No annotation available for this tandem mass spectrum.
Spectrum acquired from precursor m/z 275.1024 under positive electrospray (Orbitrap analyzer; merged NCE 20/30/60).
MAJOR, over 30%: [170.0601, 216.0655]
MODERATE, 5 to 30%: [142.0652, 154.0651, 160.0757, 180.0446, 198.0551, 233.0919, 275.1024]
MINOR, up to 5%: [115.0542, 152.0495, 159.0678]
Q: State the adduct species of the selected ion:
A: [M+H]+
Q: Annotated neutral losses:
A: C2H2O (ketene) to 233.0919
Q: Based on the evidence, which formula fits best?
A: C14H14N2O4
Q: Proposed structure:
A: CC(=O)NC(Cc1cc(=O)[nH]c2ccccc12)C(=O)O
